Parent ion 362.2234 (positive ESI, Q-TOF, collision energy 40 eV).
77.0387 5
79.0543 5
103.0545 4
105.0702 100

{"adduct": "[M+H]+", "formula": "C23H27N3O", "fragments": "105.0702 C8H9+, 79.0543 C6H7+, 77.0387 C6H5+", "diagnostic_ions": "77.0387 = phenyl", "smiles": "Cc1ccccc1CN1CCCN(C(=O)CCc2ccc(C#N)cc2)CC1"}
